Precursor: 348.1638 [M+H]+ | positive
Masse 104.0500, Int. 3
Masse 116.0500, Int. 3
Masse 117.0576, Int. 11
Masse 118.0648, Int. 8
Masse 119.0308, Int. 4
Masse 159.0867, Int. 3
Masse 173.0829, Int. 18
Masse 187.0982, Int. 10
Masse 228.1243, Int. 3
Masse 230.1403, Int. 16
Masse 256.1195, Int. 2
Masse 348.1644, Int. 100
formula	C17H19F2N5O
fragments	230.1403 C12H16N5+, 228.1243 C12H14N5+, 187.0982 C10H11N4+, 119.0308 C5H5F2O+, 118.0648 C8H8N+
groups	amide, pyridine, piperazine, pyrazole
smiles	O=C(C1CC1C(F)F)N1CCN(c2cc(-c3cccnc3)n[nH]2)CC1
name	1-[(1S,2S)-2-(difluoromethyl)cyclopropanecarbonyl]-4-[3-(pyridin-3-yl)-1H-pyrazol-5-yl]piperazine
instrument	Bruker timsTOF Pro 2
collision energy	stepped 20/40/60 eV
ccs	188.2
